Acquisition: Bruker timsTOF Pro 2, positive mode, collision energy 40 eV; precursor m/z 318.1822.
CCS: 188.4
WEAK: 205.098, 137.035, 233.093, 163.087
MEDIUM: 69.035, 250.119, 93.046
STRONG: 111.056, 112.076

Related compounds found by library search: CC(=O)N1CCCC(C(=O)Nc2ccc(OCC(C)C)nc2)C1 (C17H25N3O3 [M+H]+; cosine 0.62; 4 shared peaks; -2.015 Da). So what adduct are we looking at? [M+H]+. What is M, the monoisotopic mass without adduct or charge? 317.1739. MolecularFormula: C17H23N3O3. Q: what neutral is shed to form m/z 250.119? C5H8. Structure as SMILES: C(=O)(Nc1ccc(OC2CCCC2)nc1)C1CC(C)CC(=O)N1.
